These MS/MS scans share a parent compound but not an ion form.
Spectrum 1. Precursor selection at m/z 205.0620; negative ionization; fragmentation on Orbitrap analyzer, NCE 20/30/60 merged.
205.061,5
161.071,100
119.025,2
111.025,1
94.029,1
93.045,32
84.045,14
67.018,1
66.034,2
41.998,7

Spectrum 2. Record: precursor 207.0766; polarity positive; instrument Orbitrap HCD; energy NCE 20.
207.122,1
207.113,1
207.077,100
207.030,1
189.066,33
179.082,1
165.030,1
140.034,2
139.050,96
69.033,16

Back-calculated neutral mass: 206.0693 from 205.0620 as [M-H]-, 206.0693 from 207.0766 as [M+H]+.
FORMULA	C10H10N2O3
FRAGMENTS	from the [M+H]+ precursor, 189.066 C10H9N2O2+; 139.050 C6H7N2O2+; 69.033 C4H5O+
SMILES	O=C(O)c1ccnc(NC(=O)C2CC2)c1
